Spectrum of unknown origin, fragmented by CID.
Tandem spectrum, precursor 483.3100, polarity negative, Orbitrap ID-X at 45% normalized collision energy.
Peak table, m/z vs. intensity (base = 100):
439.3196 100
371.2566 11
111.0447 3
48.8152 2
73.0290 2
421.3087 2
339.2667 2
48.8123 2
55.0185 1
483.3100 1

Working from [M-H]-: M = 483.3100 + 1.0073 = 484.3173 Da.
Formula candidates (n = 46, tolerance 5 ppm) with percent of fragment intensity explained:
C23H41FN6O4 -0.1 ppm, 97%
C25H44F4O4 -0.6 ppm, 97%
C30H44O5 -3.3 ppm, 97%
Result: C30H44O5 (-3.3 ppm, RDBE 9). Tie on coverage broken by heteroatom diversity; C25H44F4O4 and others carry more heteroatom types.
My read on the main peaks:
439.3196 C29H43O3-, loss of carbon dioxide (CO2)
371.2566 C24H35O3-, loss of C6H8O2
Candidate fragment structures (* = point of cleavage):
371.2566 *C(C(=O)O)C1CCC2(C)C3=C(CCC12C)C1(C)CCC(=O)C(C)(C)C1CC3
Which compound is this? (24E)-3-Oxolanosta-8,24-diene-21,26-dioic acid, C30H44O5, SMILES CC(=CCCC(C(=O)O)C1CCC2(C)C3=C(CCC12C)C1(C)CCC(=O)C(C)(C)C1CC3)C(=O)O.
What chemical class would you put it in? Prenol lipids / Triterpenoids
